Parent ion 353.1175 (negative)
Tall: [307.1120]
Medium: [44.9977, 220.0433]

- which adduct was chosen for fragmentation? [M+HCOO]-
- Determine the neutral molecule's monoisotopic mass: 308.1195
- Formula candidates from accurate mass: C15H20N2O3S (-0.5 ppm), C10H21ClN6OS (+2.2 ppm), C10H20F4N2O2S (+3.7 ppm), C12H21FN2O4S (-4.2 ppm); 19 CHNOPSFCl formulas within 5 ppm
- Anyone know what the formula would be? C15H20N2O3S
- Assign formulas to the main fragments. 307.1120 C15H19N2O3S-; 220.0433 C11H10NO2S-
- Report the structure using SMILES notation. Cc1ccc(NC(=O)CSCC(=O)N2CCOCC2)cc1
- Which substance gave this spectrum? N-(4-methylphenyl)-2-{[2-(4-morpholinyl)-2-oxoethyl]sulfanyl}acetamide
- Instrument: Orbitrap ID-X
- Energy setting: NCE 15
